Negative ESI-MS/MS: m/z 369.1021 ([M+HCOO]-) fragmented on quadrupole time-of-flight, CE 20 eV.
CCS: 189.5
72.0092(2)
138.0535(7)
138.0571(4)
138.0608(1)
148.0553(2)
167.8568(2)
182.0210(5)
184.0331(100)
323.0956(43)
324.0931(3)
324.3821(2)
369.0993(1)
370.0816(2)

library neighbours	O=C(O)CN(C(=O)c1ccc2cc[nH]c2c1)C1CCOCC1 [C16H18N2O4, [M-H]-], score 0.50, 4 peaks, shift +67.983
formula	C16H18ClFN2O2
precursor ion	C17H19ClFN2O4-
fragments	323.0956 C16H17ClFN2O2-, 184.0331 C9H8ClFN-
smiles	O=C(NC1C=CC(CO)C1)NC1CC1c1ccc(Cl)c(F)c1
